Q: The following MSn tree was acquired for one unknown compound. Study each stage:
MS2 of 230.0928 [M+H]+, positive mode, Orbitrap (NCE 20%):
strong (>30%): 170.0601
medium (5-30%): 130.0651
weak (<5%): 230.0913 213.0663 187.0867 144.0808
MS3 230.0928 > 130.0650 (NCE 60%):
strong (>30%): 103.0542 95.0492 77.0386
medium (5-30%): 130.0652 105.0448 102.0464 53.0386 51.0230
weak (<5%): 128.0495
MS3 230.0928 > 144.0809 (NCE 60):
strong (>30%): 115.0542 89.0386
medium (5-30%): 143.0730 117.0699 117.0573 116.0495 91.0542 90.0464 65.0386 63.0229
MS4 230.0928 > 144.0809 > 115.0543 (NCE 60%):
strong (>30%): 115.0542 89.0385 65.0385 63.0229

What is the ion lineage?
C12H12N3O2+ -(C3H4N2O2)-> C9H8N+
C12H12N3O2+ -(C2H2N2O2)-> C10H10N+ -(CH3N)-> C9H7+
Q: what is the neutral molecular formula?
C12H11N3O2
Annotation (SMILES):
NC1=NC(=O)C(Cc2c[nH]c3ccccc23)O1
Molecule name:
(5R)-2-imino-5-(1H-indol-3-ylmethyl)-5H-1,3-oxazol-4-ol
Which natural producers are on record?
Streptomyces griseus
